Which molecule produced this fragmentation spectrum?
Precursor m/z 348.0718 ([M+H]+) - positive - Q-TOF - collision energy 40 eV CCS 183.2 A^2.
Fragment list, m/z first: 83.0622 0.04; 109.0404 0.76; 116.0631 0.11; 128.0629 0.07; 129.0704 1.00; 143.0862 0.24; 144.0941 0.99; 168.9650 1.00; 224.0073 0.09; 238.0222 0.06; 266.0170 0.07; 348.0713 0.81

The [M+H]+ assignment implies a neutral mass of 348.0718 - 1.0073 = 347.0645 Da.
Elemental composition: C16H18BrN3O, +3.5 ppm, RDBE 9.
Fragment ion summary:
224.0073 C10H11BrN+, loss of C6H8N2O
168.9650 C7H6Br+, loss of C9H13N3O
144.0941 C11H12+, loss of C5H7BrN3O
143.0862 C11H11+, loss of C5H8BrN3O
129.0704 C10H9+, loss of C6H10BrN3O
116.0631 C9H8+, loss of C7H11BrN3O
109.0404 C5H5N2O+, loss of C11H14BrN
Suggested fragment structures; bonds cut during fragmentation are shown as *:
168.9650 *C(*)c1cccc(Br)c1
109.0404 *C(=O)c1ccnn1C
Result: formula C16H18BrN3O, SMILES Cn1nccc1C(=O)N1CCC(c2cccc(Br)c2)CC1
